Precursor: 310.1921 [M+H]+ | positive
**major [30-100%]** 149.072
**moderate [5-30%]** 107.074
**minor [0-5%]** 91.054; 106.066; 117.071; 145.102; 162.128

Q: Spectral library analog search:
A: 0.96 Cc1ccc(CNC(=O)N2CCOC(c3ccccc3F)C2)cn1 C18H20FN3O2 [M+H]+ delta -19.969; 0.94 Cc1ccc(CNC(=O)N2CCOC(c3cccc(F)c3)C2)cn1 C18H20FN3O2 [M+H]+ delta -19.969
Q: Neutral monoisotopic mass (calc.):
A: 309.1841
Q: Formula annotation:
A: C19H23N3O
Q: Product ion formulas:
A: 149.072 C8H9N2O+; 107.074 C7H9N+
Q: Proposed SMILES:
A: Cc1ccc(CNC(=O)N2CCC(Cc3ccccc3)C2)cn1
Q: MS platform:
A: Bruker timsTOF Pro 2
Q: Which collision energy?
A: 40 eV
Q: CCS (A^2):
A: 183.2
